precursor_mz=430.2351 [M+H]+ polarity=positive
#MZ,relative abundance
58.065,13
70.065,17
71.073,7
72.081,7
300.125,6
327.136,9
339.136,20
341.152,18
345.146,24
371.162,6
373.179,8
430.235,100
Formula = C24H27N7O
Fragments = 373.179 C21H21N6O+; 345.146 C19H17N6O+; 341.152 C20H17N6+; 339.136 C20H15N6+; 327.136 C19H15N6+; 72.081 C4H10N+; 70.065 C4H8N+; 58.065 C3H8N+
Smiles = COc1cc(N2CCN(C)CC2)ccc1Nc1nccc(-c2cn(C)c3cnccc23)n1
Instrument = Orbitrap ID-X, MSn scans merged into one pseudo-MS2
Collision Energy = merged NCE 20/40/45/60
